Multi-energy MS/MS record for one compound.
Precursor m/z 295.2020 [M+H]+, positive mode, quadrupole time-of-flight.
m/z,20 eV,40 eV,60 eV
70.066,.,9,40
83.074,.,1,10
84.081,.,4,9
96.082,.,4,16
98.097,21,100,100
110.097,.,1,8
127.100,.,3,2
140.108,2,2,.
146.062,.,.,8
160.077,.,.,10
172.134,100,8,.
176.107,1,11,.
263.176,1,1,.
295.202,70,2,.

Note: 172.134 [C9H18NO2+] is the top peak at low CE, replaced by 98.097 [C6H12N+] once the energy is high.
{"fragments": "176.107 C11H14NO+, 172.134 C9H18NO2+, 98.097 C6H12N+, 96.082 C6H10N+, 70.066 C4H8N+", "formula": "C16H26N2O3", "smiles": "COCC(O)CN1CCC(Nc2cccc(OC)c2)CC1"}
